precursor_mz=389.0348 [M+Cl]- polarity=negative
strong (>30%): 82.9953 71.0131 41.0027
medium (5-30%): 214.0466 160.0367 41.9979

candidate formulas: C12H19ClN2O6S (+0.5 ppm), C16H13F3N2O2S (+1.2 ppm), C21H16ClFS (+2.5 ppm), C14H15F4O4P (+2.8 ppm), C8H18ClF2N4O5P (-4.9 ppm); 69 CHNOPSFCl formulas within 5 ppm
formula: C16H13F3N2O2S
fragments: 41.9979 CNO-; 41.0027 C2HO-
diagnostic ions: 41.9979 = cyanate
rdbe: 10
groups: amide; benzene ring; thiophene; trifluoromethyl
smiles: O=C(Nc1ccccc1C(F)(F)F)C1CN(C(=O)c2cccs2)C1
instrument: Orbitrap ID-X
collision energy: 60% (normalized)
